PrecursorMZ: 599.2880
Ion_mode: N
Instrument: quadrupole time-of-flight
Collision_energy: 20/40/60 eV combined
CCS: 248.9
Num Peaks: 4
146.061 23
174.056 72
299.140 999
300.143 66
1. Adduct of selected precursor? [2M-H]-
2. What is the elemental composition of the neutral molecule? C17H20N2O3
3. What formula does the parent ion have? C34H39N4O6-
4. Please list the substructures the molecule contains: amide, lactam, benzene ring
5. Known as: 2-(cyclopent-2-en-1-yl)-N-[1-(3-oxo-3,4-dihydro-2H-1,4-benzoxazin-6-yl)ethyl]acetamide
6. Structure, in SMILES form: CC(NC(=O)CC1C=CCC1)c1ccc2c(c1)NC(=O)CO2
